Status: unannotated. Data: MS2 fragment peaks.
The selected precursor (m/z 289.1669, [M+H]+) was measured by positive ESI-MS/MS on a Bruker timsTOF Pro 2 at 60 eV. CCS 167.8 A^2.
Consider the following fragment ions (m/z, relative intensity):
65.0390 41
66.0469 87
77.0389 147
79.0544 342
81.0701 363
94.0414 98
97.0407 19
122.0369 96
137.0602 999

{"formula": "C15H20N4O2", "smiles": "c1(C)cc(C(=O)N2CCC(n3ccnn3)CC2)oc1CC"}
